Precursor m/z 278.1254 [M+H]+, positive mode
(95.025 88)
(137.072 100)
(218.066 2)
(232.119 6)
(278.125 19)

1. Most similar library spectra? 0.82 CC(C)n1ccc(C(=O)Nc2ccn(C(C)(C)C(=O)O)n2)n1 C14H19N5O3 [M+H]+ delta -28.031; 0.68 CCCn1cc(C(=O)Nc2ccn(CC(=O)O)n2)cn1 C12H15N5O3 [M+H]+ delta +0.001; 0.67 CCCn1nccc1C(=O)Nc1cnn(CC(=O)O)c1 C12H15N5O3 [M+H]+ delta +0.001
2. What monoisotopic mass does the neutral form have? 277.1175
3. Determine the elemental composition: C12H15N5O3
4. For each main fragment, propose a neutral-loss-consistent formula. 232.119 C11H14N5O+, 137.072 C7H9N2O+, 95.025 C4H3N2O+
5. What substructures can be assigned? carboxylic acid; amide; pyrazole
6. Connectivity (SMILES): CC(C)n1ccc(C(=O)Nc2cnn(CC(=O)O)c2)n1
7. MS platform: Bruker timsTOF Pro 2
8. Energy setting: stepped 20/40/60 eV
9. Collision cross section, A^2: 171.3
